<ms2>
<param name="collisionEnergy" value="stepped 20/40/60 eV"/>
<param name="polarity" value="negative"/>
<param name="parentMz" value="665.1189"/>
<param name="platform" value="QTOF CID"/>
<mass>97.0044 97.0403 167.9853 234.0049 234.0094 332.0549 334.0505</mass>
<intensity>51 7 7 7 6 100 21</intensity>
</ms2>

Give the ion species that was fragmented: [2M-H]-. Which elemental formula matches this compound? C14H12ClN5O3. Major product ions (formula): 97.0403 C4H5N2O-. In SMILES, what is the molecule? Cc1cc(NC(=O)NCc2nc(-c3ccc(Cl)cc3)no2)no1.
